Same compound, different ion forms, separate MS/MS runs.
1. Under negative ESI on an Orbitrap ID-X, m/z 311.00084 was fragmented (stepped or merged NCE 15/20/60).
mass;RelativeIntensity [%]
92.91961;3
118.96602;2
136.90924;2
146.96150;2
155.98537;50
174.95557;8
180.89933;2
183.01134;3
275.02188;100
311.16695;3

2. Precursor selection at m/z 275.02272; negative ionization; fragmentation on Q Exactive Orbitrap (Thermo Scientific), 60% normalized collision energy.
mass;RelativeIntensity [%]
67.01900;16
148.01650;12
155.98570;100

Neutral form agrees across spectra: 276.0314 from 311.00084 as [M+Cl]-, 276.0300 from 275.02272 as [M-H]-.
Q: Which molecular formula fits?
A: C13H9ClN2O3
Q: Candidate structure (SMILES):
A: O=C(Nc1ccccc1)c1cc([N+](=O)[O-])ccc1Cl
